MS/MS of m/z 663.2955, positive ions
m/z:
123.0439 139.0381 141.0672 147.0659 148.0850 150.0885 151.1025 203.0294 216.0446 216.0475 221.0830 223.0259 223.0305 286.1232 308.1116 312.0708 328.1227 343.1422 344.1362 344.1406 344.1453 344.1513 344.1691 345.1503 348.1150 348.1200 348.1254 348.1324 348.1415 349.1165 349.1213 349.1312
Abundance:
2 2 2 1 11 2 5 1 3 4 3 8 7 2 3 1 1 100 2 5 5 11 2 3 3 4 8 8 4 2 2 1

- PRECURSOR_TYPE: [2M+Na]+
- What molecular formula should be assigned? C17H21FN2O3
- The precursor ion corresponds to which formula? C34H42F2N4NaO6+
- IHD? 8
- Tentative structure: CCC(CC)(CNC(=O)Cc1c[nH]c2ccc(F)cc12)C(=O)O
- Which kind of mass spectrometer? Bruker timsTOF Pro 2
- CE: 60 eV
- CCS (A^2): 244.3
